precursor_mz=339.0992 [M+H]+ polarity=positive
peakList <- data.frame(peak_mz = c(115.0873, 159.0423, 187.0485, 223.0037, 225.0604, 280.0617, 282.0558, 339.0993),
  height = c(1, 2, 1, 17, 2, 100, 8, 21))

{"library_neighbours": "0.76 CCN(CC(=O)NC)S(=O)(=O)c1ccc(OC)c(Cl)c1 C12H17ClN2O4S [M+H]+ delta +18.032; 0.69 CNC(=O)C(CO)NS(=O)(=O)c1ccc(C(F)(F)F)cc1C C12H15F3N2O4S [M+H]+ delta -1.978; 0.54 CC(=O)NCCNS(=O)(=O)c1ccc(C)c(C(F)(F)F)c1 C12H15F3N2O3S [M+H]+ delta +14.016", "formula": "C13H17F3N2O3S", "precursor_ion": "C13H18F3N2O3S+", "groups": "amide; sulfonamide; benzene ring; trifluoromethyl", "smiles": "CCN(CC(=O)NC)S(=O)(=O)c1ccc(C)c(C(F)(F)F)c1", "instrument": "Bruker timsTOF Pro 2", "collision_energy": "20 eV", "ccs": "171.9"}
